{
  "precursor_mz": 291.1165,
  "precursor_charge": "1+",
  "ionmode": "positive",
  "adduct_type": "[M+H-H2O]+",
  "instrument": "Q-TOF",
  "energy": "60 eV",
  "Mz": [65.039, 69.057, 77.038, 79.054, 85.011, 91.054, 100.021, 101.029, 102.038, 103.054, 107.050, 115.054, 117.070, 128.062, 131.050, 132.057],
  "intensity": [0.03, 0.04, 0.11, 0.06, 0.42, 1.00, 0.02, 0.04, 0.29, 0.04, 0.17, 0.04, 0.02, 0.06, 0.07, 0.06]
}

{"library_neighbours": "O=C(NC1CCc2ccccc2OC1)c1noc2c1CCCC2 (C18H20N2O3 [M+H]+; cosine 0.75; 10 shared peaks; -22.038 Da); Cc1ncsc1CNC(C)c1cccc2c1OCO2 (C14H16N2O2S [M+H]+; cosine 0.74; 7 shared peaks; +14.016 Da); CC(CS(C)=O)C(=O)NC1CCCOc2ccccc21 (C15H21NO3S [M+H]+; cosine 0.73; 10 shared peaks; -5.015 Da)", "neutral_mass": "308.1195", "candidate_formulas": "C15H20N2O3S (+1.1 ppm), C18H16F4 (+3.2 ppm), C16H13FN6 (+3.9 ppm), C8H17FN8O2S (+6.1 ppm), C11H20N2O8 (-7.1 ppm); 43 CHNOPSFCl formulas within 10 ppm", "formula": "C15H20N2O3S", "fragments": "131.050 C9H7O+, 128.062 C10H8+, 107.050 C7H7O+, 102.038 C4H8NS+, 91.054 C7H7+, 85.011 C4H5S+, 79.054 C6H7+, 77.038 C6H5+", "name": "3-(1-oxo-1lambda4-thiolan-3-yl)-1-{[2-(prop-2-en-1-yloxy)phenyl]methyl}urea", "smiles": "C=CCOc1ccccc1CNC(=O)NC1CCS(=O)C1"}
